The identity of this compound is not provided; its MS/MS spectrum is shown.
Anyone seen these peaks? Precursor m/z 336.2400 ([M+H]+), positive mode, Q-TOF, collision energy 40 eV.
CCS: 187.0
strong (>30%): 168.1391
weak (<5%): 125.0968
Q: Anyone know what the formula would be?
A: C17H29N5O2
Q: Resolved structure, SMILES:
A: C1CCC2(CCCN(Cc3nnnn3CC3CCOCC3)C2)OC1
